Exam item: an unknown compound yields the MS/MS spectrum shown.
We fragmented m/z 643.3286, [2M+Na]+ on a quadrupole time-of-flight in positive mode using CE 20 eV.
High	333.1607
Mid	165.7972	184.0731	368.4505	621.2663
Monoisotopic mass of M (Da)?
310.1681
Calculated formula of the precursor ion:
C38H44N4NaO4+
Molecular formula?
C19H22N2O2
Determine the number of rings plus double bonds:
10
Identify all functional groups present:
amide; benzene ring; pyridine; piperidine
Putative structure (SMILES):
O=C(c1cc[nH]c(=O)c1)N1CCC(CCc2ccccc2)CC1
